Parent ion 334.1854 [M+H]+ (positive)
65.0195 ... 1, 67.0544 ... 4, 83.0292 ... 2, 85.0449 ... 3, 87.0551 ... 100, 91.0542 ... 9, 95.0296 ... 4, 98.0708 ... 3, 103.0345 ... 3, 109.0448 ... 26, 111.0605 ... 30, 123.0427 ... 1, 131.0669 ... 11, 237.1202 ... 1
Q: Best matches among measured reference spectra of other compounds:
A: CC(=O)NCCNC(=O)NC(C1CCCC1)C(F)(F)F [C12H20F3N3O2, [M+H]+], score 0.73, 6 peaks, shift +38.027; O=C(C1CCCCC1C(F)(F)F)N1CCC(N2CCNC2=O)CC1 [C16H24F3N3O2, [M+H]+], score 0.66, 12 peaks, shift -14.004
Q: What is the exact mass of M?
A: 333.1776
Q: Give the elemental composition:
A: C14H22F3N5O
Q: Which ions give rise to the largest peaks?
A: 131.0669 C7H9F2+, 111.0605 C7H8F+, 109.0448 C7H6F+, 103.0345 C5H5F2+, 98.0708 C4H8N3+, 87.0551 C3H7N2O+, 85.0449 C5H6F+, 67.0544 C5H7+
Q: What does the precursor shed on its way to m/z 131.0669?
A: C7H14FN5O
Q: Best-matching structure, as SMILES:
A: CCc1nncn1CCNC(=O)NC1CCCC(C(F)(F)F)C1
Q: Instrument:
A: Bruker timsTOF Pro 2
Q: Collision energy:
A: 60 eV
Q: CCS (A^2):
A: 173.9
